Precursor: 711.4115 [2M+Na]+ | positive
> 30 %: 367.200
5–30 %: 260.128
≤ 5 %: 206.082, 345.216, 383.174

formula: C20H28N2O3
smiles: Cc1ccc(N(CC(=O)N2CCCCC2)C(=O)COCC2CC2)cc1
instrument: Bruker timsTOF Pro 2
collision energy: 40 eV
ccs: 275.9
